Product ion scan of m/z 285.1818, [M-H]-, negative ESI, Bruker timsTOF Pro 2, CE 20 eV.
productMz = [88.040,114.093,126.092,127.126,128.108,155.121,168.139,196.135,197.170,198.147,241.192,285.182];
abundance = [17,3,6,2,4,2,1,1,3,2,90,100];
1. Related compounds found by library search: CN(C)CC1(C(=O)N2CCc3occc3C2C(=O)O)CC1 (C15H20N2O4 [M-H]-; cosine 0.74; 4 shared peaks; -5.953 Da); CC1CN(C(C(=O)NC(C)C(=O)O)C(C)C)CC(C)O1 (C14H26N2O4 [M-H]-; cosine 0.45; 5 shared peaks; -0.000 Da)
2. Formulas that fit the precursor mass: C14H26N2O4 (-0.6 ppm), C12H25F3N2O2 (+7.9 ppm), C10H22N8O2 (+8.8 ppm), C12H23FN6O (-9.3 ppm); 8 CHNOPSFCl formulas within 10 ppm
3. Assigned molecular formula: C14H26N2O4
4. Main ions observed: 241.192 C13H25N2O2-; 128.108 C7H14NO-; 126.092 C7H12NO-; 88.040 C3H6NO2-
5. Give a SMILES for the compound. OC(=O)CN(C)C(=O)C(C(C)C)N1CC(C)OC(C)C1
